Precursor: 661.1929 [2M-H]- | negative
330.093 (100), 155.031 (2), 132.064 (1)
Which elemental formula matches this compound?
C16H17N3O3S
Please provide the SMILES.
Cc1ccccc1-n1c(SCC(=O)NC2CC2)nc(O)cc1=O
Instrument:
Bruker timsTOF Pro 2
Energy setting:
20 eV
CCS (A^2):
256.0
